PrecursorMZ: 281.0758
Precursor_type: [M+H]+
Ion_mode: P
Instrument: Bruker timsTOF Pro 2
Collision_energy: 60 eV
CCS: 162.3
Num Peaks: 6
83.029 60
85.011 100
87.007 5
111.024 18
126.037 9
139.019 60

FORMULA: C13H13FN2O2S
GROUPS: amide, phenol, benzene ring, thiazole, aryl fluoride
NAME: N-[(2,5-dimethyl-1,3-thiazol-4-yl)methyl]-2-fluoro-4-hydroxybenzamide
SMILES: Cc1nc(CNC(=O)c2ccc(O)cc2F)c(C)s1
